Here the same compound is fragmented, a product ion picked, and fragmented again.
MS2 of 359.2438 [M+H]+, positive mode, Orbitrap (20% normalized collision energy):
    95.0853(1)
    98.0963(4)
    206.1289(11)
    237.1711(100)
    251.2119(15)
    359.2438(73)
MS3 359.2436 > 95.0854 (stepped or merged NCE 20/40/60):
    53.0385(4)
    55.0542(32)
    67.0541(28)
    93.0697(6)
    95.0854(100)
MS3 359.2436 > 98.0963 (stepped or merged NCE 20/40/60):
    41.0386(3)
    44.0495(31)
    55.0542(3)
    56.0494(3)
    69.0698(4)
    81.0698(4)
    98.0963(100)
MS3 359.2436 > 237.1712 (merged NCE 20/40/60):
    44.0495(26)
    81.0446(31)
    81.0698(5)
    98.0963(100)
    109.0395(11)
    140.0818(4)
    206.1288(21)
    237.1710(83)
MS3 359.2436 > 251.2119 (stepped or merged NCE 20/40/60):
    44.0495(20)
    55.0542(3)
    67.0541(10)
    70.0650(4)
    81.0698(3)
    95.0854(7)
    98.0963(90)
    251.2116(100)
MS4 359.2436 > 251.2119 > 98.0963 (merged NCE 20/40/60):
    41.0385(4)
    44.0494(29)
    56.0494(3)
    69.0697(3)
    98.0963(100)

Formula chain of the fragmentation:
C20H31N4O2+ -(C13H20N4O2)-> C7H11+
C20H31N4O2+ -(C14H19N3O2)-> C6H12N+
C20H31N4O2+ -(C8H10O)-> C12H21N4O+
C20H31N4O2+ -(C5H4N2O)-> C15H27N2O+ -(C9H15NO)-> C6H12N+
Best-fit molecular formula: C20H30N4O2. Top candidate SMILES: CN(C(=O)C1CC2(CCC2)C1)C1CCCN(C(=O)Cc2ccn[nH]2)CC1.
